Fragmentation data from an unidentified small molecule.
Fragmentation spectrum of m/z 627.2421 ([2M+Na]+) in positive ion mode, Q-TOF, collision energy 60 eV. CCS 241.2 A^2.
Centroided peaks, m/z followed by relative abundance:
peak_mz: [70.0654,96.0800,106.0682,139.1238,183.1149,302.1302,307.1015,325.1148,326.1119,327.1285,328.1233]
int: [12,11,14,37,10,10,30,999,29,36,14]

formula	C16H18N2O4
name	N-(1,3-dioxaindan-5-yl)-1-cyclopropanecarbonylpyrrolidine-2-carboxamide
smiles	O=C(Nc1ccc2c(c1)OCO2)C1CCCN1C(=O)C1CC1
